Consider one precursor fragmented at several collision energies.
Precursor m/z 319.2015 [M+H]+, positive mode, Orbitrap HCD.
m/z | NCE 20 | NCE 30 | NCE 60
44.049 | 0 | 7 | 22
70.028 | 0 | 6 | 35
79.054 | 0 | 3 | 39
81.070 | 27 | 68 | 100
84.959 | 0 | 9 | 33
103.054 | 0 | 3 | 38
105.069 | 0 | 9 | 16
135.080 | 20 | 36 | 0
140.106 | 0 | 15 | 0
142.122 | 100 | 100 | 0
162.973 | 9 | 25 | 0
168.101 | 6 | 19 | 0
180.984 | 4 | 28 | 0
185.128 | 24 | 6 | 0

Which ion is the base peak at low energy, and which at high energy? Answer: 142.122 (C8H16NO+) and 81.070 (C6H9+), respectively.
FRAGMENTS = 185.128 C9H17N2O2+, 168.101 C9H14NO2+, 142.122 C8H16NO+, 140.106 C8H14NO+, 135.080 C9H11O+, 105.069 C8H9+, 103.054 C8H7+, 81.070 C6H9+
FORMULA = C18H26N2O3
SMILES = COCC(NC(=O)N1CCOCC2(CCC2)C1)c1ccccc1
